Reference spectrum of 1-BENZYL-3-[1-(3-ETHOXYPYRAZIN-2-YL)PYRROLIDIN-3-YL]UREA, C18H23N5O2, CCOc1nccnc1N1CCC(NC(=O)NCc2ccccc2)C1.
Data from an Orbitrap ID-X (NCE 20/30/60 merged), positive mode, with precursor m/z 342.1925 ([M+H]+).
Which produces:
91.0540	36 "C7H7+"
124.0504	10 "C5H6N3O+"
164.0818	86 "C8H10N3O+"
192.1132	20 "C10H14N3O+"
207.0878	14 "C9H11N4O2+"
209.1398	100 "C10H17N4O+"
235.1192	91 "C11H15N4O2+"
342.1924	36 "C18H24N5O2+"
